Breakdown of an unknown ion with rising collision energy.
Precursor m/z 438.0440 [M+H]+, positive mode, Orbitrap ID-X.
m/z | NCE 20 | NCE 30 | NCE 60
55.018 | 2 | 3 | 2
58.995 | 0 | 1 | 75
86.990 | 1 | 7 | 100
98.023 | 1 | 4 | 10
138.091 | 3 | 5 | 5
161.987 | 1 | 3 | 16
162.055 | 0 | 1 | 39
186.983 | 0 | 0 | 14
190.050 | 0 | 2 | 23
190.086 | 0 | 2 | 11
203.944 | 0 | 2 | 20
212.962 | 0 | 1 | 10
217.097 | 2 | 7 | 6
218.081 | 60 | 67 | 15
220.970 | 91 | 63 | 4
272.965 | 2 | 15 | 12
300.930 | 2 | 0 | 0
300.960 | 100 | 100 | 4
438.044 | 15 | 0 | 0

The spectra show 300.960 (C11H7Cl2N2O2S+) as the strongest signal at low energy, with 86.990 (C3H3OS+) taking its place at high energy.
{"formula": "C19H17Cl2N3O3S", "smiles": "CCOc1ccc(NC(=O)C2CC(=O)N=C(Nc3ccc(Cl)c(Cl)c3)S2)cc1"}
